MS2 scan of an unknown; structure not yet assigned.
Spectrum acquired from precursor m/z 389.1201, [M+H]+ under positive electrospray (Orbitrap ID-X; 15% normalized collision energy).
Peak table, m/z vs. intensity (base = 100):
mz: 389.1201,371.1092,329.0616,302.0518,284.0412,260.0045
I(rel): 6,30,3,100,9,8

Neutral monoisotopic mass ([M+H]+): 389.1201 - 1.0073 = 388.1128 Da
Of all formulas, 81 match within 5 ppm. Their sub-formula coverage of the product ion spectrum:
C16H24N2O5S2 +0.4 ppm, 100%
C16H16N6O6 -0.8 ppm, 100%
C11H17ClN10O4 +1.4 ppm, 100%
No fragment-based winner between C16H24N2O5S2 and C16H16N6O6; C16H24N2O5S2 is assigned (+0.4 ppm, RDBE 6).
Candidate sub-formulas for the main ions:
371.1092 C16H23N2O4S2+, loss of water (H2O)
302.0518 C12H16NO4S2+, loss of morpholine (C4H9NO)
284.0412 C12H14NO3S2+, loss of C4H11NO2
260.0045 C9H10NO4S2+, loss of C7H15NO
For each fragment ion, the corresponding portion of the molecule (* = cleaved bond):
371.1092 *C(C)CC1CCCN1C(=O)c1sccc1S(=O)(=O)N1CCOCC1
302.0518 *S(=O)(=O)c1ccsc1C(=O)N1CCCC1CC(C)O
284.0412 *C(C)CC1CCCN1C(=O)c1sccc1S(*)(=O)=O
260.0045 *C(=O)c1sccc1S(=O)(=O)N1CCOCC1
Record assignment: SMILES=CC(O)CC1CCCN1C(=O)c1sccc1S(=O)(=O)N1CCOCC1; formula=C16H24N2O5S2
